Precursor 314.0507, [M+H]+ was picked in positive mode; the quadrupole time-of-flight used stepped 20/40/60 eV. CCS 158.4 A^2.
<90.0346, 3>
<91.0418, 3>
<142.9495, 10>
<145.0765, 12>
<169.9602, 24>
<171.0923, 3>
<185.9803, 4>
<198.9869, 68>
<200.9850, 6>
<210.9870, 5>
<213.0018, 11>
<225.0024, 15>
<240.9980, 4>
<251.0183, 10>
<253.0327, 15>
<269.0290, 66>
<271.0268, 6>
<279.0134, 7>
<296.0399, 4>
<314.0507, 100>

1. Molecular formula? C12H16BrN3O2
2. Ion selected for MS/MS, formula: C12H17BrN3O2+
3. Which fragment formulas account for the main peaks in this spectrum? 269.0290 C11H14BrN2O+; 253.0327 C11H14BrN2+; 251.0183 C11H12BrN2+; 225.0024 C9H10BrN2+; 213.0018 C8H10BrN2+; 198.9869 C7H8BrN2+; 169.9602 C6H5BrN+; 145.0765 C9H9N2+
4. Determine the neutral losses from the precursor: CH3NO (formamide (or NH3 + CO)) to 269.0290
5. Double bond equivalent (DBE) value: 6
6. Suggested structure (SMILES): Cc1nc(N2CCCC(O)(C(N)=O)C2)ccc1Br
